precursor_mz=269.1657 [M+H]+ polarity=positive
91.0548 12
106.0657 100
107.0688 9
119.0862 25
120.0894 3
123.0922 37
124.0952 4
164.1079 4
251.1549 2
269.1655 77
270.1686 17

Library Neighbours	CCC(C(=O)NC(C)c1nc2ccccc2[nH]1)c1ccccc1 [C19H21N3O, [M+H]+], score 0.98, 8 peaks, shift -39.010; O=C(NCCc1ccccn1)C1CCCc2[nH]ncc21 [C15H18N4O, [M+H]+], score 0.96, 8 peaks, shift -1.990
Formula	C17H20N2O
Diagnostic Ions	91.0548 = benzyl/tropylium
Smiles	C(Cc1ccccn1)NC(=O)C(CC)c1ccccc1
Instrument	Bruker timsTOF Pro 2
Collision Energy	20 eV
Ccs	166.1
